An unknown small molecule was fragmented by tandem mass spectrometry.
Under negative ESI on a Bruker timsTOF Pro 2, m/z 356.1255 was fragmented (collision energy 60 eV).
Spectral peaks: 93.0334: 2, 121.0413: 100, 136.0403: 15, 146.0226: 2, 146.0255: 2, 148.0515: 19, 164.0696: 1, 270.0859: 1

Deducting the [M-H]- adduct from the precursor gives 356.1255 + 1.0073 = 357.1328 Da.
Mass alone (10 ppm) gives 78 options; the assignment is C18H19N3O5, error +0.9 ppm, RDBE 11.
Sub-formulas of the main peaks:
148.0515 C7H6N3O-, loss of C11H12O4
136.0403 C7H6NO2-, loss of C11H12N2O3
121.0413 C6H5N2O-, loss of C12H13NO4
The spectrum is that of 2-(3-{4-ethoxy-5H,6H,7H,8H-pyrido[4,3-d]pyrimidine-6-carbonyl}phenoxy)acetic acid, C18H19N3O5, SMILES CCOc1ncnc2c1CN(C(=O)c1cccc(OCC(=O)O)c1)CC2.
